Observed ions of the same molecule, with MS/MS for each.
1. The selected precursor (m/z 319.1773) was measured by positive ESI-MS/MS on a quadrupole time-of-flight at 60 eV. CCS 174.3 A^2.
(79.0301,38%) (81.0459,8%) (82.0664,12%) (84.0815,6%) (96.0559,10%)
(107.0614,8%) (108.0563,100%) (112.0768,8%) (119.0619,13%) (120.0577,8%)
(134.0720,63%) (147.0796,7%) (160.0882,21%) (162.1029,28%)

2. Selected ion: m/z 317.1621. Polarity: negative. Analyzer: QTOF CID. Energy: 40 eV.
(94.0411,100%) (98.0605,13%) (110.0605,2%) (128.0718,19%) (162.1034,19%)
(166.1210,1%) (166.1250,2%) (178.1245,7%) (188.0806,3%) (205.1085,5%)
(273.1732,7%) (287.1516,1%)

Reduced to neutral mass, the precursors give 318.1700 from 319.1773 as [M+H]+; 318.1694 from 317.1621 as [M-H]-.
1. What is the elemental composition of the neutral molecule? C16H22N4O3
2. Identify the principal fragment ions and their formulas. from the [M-H]- precursor, 178.1245 C11H16NO-; 162.1034 C9H12N3-; 128.0718 C6H10NO2-; 98.0605 C5H8NO-; 94.0411 C4H4N3-
3. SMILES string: CC1(C(=O)O)CCN(C(=O)C2CCN(c3cnccn3)CC2)C1
